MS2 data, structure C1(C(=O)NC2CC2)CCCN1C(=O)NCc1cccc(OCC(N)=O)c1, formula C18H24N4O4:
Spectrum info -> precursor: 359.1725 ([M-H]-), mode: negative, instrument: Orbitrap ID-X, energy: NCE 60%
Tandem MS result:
strong (>30%): 147.056 [C8H7N2O-] 41.998 [CNO-] 153.103 [C8H13N2O-] 148.040 [C8H6NO2-]
medium (5-30%): 54.034 [C3H4N-] 125.071 [C6H9N2O-] 151.087 [C8H11N2O-]
weak (<5%): 96.045 [C5H6NO-] 52.019 [C3H2N-] 110.061 [C6H8NO-] 123.056 [C6H7N2O-] 56.050 [C3H6N-] 135.092 [C8H11N2-]
